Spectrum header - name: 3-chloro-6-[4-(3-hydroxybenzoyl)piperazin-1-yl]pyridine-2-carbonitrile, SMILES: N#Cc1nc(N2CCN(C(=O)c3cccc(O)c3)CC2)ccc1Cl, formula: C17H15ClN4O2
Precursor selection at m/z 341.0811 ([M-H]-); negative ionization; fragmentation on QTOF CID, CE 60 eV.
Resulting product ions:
93.0341 999 C6H5O-,
151.0080 457,
152.0021 414,
142.0394 338,
146.0235 213 C8H4NO2-,
135.0458 193,
118.0304 191,
178.0177 188
Collision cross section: 189.7
